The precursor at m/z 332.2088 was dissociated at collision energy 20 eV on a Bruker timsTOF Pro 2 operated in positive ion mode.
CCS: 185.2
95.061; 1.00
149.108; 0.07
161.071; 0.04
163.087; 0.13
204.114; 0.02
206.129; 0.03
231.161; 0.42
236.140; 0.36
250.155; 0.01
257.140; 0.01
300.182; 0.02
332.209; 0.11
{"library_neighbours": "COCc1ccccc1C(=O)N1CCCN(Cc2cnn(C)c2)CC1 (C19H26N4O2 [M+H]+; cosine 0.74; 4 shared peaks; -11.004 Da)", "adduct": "[M+H]+", "formula": "C17H25N5O2", "precursor_ion": "C17H26N5O2+", "smiles": "COCCN(Cc1ccnn1C)C(=O)c1nn(C)c2c1CCCC2", "name": "N-(2-methoxyethyl)-1-methyl-N-[(1-methyl-1H-pyrazol-5-yl)methyl]-4,5,6,7-tetrahydro-1H-indazole-3-carboxamide"}
